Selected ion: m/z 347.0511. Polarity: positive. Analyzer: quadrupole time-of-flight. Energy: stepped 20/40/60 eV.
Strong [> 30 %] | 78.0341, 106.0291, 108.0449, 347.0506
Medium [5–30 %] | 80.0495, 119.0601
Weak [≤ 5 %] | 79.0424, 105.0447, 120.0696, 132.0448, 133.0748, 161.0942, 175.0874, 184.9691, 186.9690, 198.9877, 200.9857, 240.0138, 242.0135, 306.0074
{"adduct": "[M+H]+", "neutral_mass": "346.0429", "precursor_ion": "C15H16BrN4O+", "formula": "C15H15BrN4O", "smiles": "O=C(c1cccnc1)N1CCN(c2cncc(Br)c2)CC1"}
